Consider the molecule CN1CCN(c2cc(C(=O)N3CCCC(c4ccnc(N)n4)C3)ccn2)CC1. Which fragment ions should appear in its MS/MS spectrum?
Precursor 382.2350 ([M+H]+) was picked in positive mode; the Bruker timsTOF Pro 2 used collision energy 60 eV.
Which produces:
(92.050, 0.36) (119.061, 1.00) (120.070, 0.41)
(121.077, 0.66) (122.074, 0.15) (146.080, 0.14)
(147.056, 0.20) (147.087, 0.26) (149.073, 0.50)
(162.104, 0.21) (164.083, 0.19) (325.179, 0.29)
CCS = 188.8
